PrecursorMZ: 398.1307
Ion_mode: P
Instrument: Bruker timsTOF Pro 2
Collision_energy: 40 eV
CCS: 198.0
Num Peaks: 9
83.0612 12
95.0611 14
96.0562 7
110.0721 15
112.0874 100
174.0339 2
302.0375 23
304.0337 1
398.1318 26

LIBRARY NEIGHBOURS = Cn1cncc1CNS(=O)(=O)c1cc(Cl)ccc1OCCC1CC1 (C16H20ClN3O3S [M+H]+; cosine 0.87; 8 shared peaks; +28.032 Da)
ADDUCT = [M+H]+
NEUTRAL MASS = 397.1227
CANDIDATE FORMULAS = C18H24ClN3O3S (+1.8 ppm), C17H26Cl2FNO4 (+2.8 ppm), C17H21F2N5S2 (+7.0 ppm), C29H16FN (-8.2 ppm), C14H26Cl2N5O2P (+8.3 ppm); 152 CHNOPSFCl formulas within 10 ppm
FORMULA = C18H24ClN3O3S
SMILES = c1(S(=O)(=O)NCc2cncn2C)cc(Cl)ccc1OCC1CCCCC1
